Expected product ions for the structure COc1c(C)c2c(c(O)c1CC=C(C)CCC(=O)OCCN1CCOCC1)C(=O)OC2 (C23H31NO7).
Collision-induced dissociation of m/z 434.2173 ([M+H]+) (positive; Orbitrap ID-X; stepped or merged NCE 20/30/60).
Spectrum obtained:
114.091 100 C6H12NO+
434.217 22 C23H32NO7+
70.065 12 C4H8N+
195.065 12 C10H11O4+
285.112 9 C17H17O4+
177.055 6 C10H9O3+
159.044 6 C10H7O2+
84.081 5 C5H10N+
